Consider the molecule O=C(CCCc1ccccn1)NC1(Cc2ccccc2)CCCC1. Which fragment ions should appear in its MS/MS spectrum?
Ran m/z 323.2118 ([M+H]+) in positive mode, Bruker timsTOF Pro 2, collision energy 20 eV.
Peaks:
91.054 3
120.081 3
147.092 6
148.076 100
159.117 4
165.103 16
323.212 60
CCS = 179.3
